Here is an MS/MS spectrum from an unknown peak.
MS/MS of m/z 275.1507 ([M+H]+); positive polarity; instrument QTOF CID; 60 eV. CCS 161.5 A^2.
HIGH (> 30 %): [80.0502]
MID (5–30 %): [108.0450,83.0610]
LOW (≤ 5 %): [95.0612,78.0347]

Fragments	108.0450 C6H6NO+, 83.0610 C4H7N2+, 80.0502 C5H6N+
Formula	C14H18N4O2
Rdbe	8
Smiles	Cc1cnn(C2C(O)CC2NC(=O)Cc2ccc[nH]2)c1
